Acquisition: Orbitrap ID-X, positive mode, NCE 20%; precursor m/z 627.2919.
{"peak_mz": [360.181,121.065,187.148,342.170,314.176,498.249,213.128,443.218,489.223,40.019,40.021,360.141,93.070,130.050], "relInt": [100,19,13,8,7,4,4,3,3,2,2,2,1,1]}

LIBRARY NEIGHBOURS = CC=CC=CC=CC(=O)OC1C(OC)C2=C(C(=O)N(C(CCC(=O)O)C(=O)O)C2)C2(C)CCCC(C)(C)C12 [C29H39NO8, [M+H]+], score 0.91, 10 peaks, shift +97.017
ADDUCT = [M+H-H2O]+
NEUTRAL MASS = 644.2945
CANDIDATE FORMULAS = C33H44N2O11 (+1.1 ppm), C36H50Cl2N2O2S (-2.8 ppm), C23H45ClF4N6O8 (+4.4 ppm); 352 CHNOPSFCl formulas within 5 ppm
FORMULA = C33H44N2O11
GROUPS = carboxylic acid; ester; lactam; secondary amine
SMILES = CC=CC=CC=CC(=O)OC1C(NC(CCC(=O)O)C(=O)O)C2=C(C(=O)N(C(CCC(=O)O)C(=O)O)C2)C2(C)CCCC(C)(C)C12
